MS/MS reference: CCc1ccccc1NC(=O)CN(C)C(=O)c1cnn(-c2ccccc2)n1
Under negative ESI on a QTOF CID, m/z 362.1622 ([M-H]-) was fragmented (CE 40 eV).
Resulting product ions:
m/z (Th), Intensity
92.050, 1.00
117.046, 0.25
118.030, 0.11
200.073, 0.21
215.094, 0.34
